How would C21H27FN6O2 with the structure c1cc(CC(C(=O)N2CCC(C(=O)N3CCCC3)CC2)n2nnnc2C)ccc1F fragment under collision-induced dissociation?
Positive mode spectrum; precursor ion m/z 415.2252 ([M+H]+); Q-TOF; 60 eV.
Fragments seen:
```text
166.123  100 "C10H16NO+"
162.059  65
98.060  61 "C5H8NO+"
146.040  41 "C9H5FN+"
82.065  40 "C5H8N+"
109.045  35 "C7H6F+"
121.045  34 "C8H6F+"
136.056  23 "C8H7FN+"
```
